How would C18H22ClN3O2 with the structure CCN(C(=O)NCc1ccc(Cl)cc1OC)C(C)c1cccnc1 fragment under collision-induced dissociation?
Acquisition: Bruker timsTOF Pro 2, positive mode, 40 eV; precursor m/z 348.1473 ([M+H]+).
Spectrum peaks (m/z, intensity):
72.0810:3[C4H10N+] 80.0498:14[C5H6N+] 91.0544:3[C7H7+] 93.0577:10[C6H7N+] 106.0656:52[C7H8N+] 108.0812:100[C7H10N+] 122.0844:4[C7H10N2+] 125.0158:10[C7H6Cl+] 134.0965:3[C9H12N+] 149.1081:3[C9H13N2+] 151.1238:7[C9H15N2+] 155.0263:23[C8H8ClO+] 177.1029:3[C10H13N2O+]
Collision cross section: 173.5
